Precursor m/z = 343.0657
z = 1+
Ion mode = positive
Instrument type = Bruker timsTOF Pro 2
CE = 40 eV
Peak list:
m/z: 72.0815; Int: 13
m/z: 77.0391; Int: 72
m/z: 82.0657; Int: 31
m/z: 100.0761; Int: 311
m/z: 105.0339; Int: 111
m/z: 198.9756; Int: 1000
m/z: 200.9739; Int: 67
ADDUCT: [M+H]+
NEUTRAL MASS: 342.0579
PRECURSOR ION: C14H20BrN2O3+
FRAGMENTS: 198.9756 C8H8BrO+, 105.0339 C7H5O+, 100.0761 C5H10NO+, 82.0657 C5H8N+, 77.0391 C6H5+
DIAGNOSTIC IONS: 77.0391 = phenyl
FORMULA: C14H19BrN2O3
RDBE: 6
GROUPS: amide, methoxy, secondary amine, benzene ring, morpholine, aryl bromide
NAME: (2R,3S)-N-[(3-bromo-4-methoxyphenyl)methyl]-2-methylmorpholine-3-carboxamide
SMILES: COc1ccc(CNC(=O)C2NCCOC2C)cc1Br
